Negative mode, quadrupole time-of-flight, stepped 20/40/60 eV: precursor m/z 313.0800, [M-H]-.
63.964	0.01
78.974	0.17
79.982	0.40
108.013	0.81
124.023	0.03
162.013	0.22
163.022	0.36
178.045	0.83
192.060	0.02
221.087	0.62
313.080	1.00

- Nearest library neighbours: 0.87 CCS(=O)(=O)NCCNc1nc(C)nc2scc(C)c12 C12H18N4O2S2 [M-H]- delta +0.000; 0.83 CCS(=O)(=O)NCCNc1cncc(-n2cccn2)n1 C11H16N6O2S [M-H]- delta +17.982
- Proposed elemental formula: C12H18N4O2S2
- Canonical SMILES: CCc1cc2c(NCCNS(=O)(=O)CC)ncnc2s1
- Name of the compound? N-[2-({6-ethylthieno[2,3-d]pyrimidin-4-yl}amino)ethyl]ethane-1-sulfonamide
